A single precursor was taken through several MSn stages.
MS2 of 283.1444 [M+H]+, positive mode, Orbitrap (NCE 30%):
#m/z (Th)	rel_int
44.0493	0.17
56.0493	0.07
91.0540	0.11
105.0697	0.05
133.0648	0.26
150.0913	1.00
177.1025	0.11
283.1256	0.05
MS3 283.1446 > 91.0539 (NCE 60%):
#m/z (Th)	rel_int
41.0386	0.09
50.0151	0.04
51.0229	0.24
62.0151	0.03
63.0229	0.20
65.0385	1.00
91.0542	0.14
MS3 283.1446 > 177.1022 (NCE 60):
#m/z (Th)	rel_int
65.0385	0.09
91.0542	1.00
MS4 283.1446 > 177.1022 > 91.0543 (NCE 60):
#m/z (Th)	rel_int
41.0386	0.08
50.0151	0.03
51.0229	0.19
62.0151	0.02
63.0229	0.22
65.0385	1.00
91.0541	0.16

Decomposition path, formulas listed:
C17H19N2O2+ -(C10H12N2O2)-> C7H7+
C17H19N2O2+ -(C7H6O)-> C10H13N2O+ -(C3H6N2O)-> C7H7+
Q: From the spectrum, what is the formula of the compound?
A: C17H18N2O2
Q: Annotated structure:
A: O=C(NCc1ccccc1)N1CCOc2ccccc2C1
